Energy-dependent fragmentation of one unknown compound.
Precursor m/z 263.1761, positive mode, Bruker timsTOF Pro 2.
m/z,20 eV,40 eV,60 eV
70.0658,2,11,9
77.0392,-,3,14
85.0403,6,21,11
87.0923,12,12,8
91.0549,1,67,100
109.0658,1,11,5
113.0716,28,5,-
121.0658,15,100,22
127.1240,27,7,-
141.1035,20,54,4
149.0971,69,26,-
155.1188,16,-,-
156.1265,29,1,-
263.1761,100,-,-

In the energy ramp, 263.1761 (C15H23N2O2+) starts as the base peak and 91.0549 (C7H7+) ends as it.
Adduct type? [M+H]+
For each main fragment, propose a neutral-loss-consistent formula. 156.1265 C8H16N2O+; 155.1188 C8H15N2O+; 149.0971 C10H13O+; 141.1035 C7H13N2O+; 127.1240 C7H15N2+; 121.0658 C8H9O+; 113.0716 C5H9N2O+; 109.0658 C7H9O+
Elemental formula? C15H22N2O2
Proposed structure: CCC(Oc1cccc(C)c1)C(=O)N1CCC(N)C1
